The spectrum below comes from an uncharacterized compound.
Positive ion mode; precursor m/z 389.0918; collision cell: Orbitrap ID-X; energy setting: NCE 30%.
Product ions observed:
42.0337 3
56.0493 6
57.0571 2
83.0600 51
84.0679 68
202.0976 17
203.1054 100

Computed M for [M+H]+: 389.0918 - 1.0073 = 388.0845
Mass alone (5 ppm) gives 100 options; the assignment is C17H16N4O5S, error +1.0 ppm, RDBE 12.
Key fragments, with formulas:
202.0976 C11H12N3O+, loss of C6H5NO4S
84.0679 C4H8N2+, loss of C13H9N2O5S
83.0600 C4H7N2+, loss of C13H10N2O5S
Bond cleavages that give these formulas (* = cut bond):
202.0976 *Nc1c(C)n(C)n(-c2ccccc2)c1=O
The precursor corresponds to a C17H16N4O5S species with structure Cc1c(NS(=O)(=O)c2ccccc2[N+](=O)[O-])c(=O)n(-c2ccccc2)n1C.
